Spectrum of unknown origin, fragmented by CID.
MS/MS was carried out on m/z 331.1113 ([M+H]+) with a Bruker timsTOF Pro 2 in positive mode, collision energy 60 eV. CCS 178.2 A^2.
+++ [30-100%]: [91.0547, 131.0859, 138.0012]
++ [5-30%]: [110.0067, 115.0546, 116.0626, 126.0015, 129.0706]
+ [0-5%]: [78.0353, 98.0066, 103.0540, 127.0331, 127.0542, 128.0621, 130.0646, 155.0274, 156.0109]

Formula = C17H18N2O3S
Smiles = O=C(O)c1csc(CCNC(=O)C2CCCc3ccccc32)n1
